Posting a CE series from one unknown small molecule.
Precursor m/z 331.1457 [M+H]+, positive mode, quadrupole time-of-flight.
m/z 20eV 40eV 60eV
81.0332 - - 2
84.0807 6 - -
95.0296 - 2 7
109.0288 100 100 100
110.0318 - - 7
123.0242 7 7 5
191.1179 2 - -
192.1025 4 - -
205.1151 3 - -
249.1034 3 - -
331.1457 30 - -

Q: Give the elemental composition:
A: C18H19FN2O3
Q: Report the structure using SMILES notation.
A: Cc1occc1C(=O)N1CCC(NC(=O)c2ccc(F)cc2)CC1
